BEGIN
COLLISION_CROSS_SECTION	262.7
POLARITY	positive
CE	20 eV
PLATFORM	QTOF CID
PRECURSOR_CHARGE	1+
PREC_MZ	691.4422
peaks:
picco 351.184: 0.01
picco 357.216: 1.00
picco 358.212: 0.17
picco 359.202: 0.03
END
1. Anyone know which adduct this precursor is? [2M+Na]+
2. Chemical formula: C19H30N2O3
